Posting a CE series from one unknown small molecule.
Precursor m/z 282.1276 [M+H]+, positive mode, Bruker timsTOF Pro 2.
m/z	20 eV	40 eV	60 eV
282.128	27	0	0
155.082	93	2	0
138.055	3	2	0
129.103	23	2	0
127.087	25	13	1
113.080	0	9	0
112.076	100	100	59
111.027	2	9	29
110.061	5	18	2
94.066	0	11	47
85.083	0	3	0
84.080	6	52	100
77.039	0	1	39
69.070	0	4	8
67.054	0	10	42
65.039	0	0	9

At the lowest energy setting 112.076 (C6H10NO+) is the base peak; at the highest, 84.080 (C5H10N+) is.
FRAGMENTS	155.082 C7H11N2O2+, 129.103 C6H13N2O+, 127.087 C6H11N2O+, 112.076 C6H10NO+, 111.027 C6H7S+, 110.061 C6H8NO+, 94.066 C6H8N+, 84.080 C5H10N+
FORMULA	C13H19N3O2S
SMILES	N1(C(=O)NCCc2cccs2)CCC(C(N)=O)CC1
NAME	N1-[2-(thiophen-2-yl)ethyl]piperidine-1,4-dicarboxamide
